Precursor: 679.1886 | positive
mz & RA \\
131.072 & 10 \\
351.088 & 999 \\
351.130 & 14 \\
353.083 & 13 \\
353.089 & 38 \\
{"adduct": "[2M+Na]+", "formula": "C16H16N4O2S", "instrument": "Bruker timsTOF Pro 2", "collision_energy": "stepped 20/40/60 eV", "ccs": "263.2"}
